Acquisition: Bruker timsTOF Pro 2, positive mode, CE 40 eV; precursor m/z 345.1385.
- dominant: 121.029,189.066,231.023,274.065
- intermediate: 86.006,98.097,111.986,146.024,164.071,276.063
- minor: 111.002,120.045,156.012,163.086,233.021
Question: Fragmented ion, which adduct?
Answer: [M+H]+
Question: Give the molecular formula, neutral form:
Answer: C17H20N4O2S
Question: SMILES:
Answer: C1CCN(CCNC(=O)c2ccc(NC(=O)c3cscn3)cc2)C1
